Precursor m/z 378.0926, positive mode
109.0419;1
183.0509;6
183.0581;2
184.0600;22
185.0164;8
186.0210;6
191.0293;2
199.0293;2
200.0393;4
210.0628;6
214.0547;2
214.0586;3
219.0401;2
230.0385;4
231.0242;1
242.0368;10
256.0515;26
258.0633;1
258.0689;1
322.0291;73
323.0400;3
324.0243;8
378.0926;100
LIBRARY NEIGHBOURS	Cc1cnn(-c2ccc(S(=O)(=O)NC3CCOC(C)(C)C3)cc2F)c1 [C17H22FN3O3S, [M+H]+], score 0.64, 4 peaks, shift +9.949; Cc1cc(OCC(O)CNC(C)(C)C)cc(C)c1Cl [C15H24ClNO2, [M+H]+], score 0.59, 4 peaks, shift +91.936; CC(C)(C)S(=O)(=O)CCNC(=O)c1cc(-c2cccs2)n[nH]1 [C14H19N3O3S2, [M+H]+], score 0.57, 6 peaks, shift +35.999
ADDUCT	[M+Na]+
NEUTRAL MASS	355.1024
CANDIDATE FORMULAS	C15H19ClFN5S (0.0 ppm), C15H21N3O3S2 (+2.7 ppm), C13H23Cl2N3O4 (-9.0 ppm); 88 CHNOPSFCl formulas within 10 ppm
FORMULA	C15H21N3O3S2
RDBE	7
GROUPS	amide, sulfone, thioether, pyridine, imidazole
SMILES	CSc1nc(C(=O)NCCS(=O)(=O)C(C)(C)C)c2ccccn12
INSTRUMENT	Bruker timsTOF Pro 2
COLLISION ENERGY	20/40/60 eV combined
CCS	191.3
